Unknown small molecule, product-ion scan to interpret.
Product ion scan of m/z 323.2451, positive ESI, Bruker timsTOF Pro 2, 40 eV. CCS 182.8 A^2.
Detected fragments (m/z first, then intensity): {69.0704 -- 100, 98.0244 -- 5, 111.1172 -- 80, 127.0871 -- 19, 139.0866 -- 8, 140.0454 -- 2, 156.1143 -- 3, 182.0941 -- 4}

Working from [M+H]+: M = 323.2451 - 1.0073 = 322.2378 Da.
The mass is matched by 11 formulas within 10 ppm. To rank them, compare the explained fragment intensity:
C17H30N4O2 +2.9 ppm, 100%
C12H28F2N8 -8.3 ppm, 93%
C10H30N10S +0.8 ppm, 92%
C10H27FN10O +7.7 ppm, 91%
C15H35N2O3P -2.2 ppm, 85%
Result: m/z 156.1143 explained (C7H14N3O+, C17H30N4O2); not explained (C12H28F2N8).
C17H30N4O2 (+2.9 ppm, RDBE 5) gives the best fit to the product ions.
Peak-by-peak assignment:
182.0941 C8H12N3O2+, loss of C9H19N
139.0866 C7H11N2O+, loss of C10H20N2O
127.0871 C6H11N2O+, loss of C11H20N2O
111.1172 C8H15+, loss of C9H16N4O2
69.0704 C5H9+, loss of C12H22N4O2
Bond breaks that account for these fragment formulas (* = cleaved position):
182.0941 *C(=O)NCCc1nc(C(C)C)no1
139.0866 *CCc1nc(C(C)C)no1
127.0871 *Cc1nc(C(C)C)no1
111.1172 *C(C)C1CCCCC1
In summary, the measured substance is CC(C)c1noc(CCNC(=O)N(C)C(C)C2CCCCC2)n1, of composition C17H30N4O2.
